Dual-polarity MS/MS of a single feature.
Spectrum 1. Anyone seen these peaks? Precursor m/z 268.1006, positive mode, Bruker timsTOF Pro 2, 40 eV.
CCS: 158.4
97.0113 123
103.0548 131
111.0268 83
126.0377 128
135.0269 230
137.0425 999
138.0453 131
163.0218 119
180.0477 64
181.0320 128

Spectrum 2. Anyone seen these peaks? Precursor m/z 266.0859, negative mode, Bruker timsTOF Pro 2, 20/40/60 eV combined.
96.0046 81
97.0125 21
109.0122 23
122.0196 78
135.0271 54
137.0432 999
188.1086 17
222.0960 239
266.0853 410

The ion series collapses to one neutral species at 267.0933 from 268.1006 as [M+H]+; 267.0932 from 266.0859 as [M-H]-.
Formula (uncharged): C13H17NO3S. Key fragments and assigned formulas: from the [M-H]- precursor, 222.0960 C12H16NOS-, 137.0432 C8H9S-, 135.0271 C8H7S-, 122.0196 C7H6S-, 96.0046 C5H4S-. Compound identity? 2-(5-methylthiophen-2-yl)-5-oxo-1-(propan-2-yl)pyrrolidine-3-carboxylic acid. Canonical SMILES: Cc1ccc(C2C(C(=O)O)CC(=O)N2C(C)C)s1.
